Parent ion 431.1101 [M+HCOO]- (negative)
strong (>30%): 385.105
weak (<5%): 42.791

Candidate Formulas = C17H18ClF3N4O (-0.6 ppm), C22H17F3O3 (-2.8 ppm), C17H23FN2O3S2 (-3.9 ppm), C18H13F3N6O (+4.2 ppm); 77 CHNOPSFCl formulas within 5 ppm
Formula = C17H18ClF3N4O
Precursor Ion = C18H19ClF3N4O3-
Fragments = 385.105 C17H17ClF3N4O-
Neutral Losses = CH2O2 (formic acid from the adduct) to 385.105
Smiles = O=C(NCC1CCN(CC(F)(F)F)C1)c1cc(-c2ccccc2Cl)n[nH]1
Instrument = Orbitrap ID-X
Collision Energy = 20% (normalized)
